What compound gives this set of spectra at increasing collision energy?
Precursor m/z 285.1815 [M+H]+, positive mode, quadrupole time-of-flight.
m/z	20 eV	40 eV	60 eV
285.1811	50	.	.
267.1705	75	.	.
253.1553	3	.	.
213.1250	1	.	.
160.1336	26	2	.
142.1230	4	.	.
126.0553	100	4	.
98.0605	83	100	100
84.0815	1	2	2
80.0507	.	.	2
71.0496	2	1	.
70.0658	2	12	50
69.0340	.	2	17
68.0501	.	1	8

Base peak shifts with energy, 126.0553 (C6H8NO2+) first, then 98.0605 (C5H8NO+) at the top of the ramp.
Identify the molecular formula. C14H24N2O4. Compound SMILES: COCC1CN(C(=O)CN2CCCC2=O)CC(C)(C)O1.
